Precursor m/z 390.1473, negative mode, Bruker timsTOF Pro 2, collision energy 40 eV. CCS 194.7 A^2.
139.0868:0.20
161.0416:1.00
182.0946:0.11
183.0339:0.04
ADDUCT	[M+HCOO]-
CANDIDATE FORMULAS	C18H20FN3O3 (+0.7 ppm), C13H21ClFN7O (+3.1 ppm), C14H29Cl2NO4 (+5.0 ppm), C13H18F3N7O (-9.8 ppm); 58 CHNOPSFCl formulas within 10 ppm
FORMULA	C18H20FN3O3
SMILES	NC(=O)CN1CCC(NC(=O)c2ccc(-c3ccc(F)cc3)o2)CC1
